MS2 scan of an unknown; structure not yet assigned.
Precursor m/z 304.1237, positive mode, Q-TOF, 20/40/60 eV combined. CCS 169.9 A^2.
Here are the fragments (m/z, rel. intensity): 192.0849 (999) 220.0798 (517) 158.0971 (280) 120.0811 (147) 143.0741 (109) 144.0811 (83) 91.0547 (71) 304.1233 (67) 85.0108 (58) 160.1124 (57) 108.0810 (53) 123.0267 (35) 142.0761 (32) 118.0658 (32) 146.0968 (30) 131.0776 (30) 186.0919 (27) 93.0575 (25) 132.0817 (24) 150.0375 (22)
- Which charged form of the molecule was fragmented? [M+H]+
- Precursor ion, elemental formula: C14H18N5OS+
- Determine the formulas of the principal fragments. 220.0798 C12H14NOS+; 192.0849 C11H14NS+; 158.0971 C11H12N+
- Elemental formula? C14H17N5OS
- Suggested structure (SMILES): Cc1ccc(N2CCCC(Sc3nnnn3C)C2=O)cc1
